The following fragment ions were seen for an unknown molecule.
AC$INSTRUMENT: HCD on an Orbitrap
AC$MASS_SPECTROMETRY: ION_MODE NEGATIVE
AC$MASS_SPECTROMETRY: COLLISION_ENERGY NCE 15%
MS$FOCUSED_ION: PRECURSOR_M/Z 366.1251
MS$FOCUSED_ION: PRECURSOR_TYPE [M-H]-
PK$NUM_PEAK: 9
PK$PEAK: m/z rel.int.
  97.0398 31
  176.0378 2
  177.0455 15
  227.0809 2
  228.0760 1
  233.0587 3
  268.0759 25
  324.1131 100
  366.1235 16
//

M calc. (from [M-H]-): 366.1251 + 1.0073 = 367.1324 Da
Mass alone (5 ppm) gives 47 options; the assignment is C20H18FN3O3, error -2.3 ppm, RDBE 13.
Annotated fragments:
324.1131 C18H15FN3O2-, loss of C2H2O
97.0398 C4H5N2O-, loss of C16H12FNO2
Fragment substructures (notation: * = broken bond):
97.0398 *Nc1cc(C)on1
In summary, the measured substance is Cc1cc(NC(=O)C(Cc2ccccc2)NC(=O)c2cccc(F)c2)no1, of composition C20H18FN3O3.
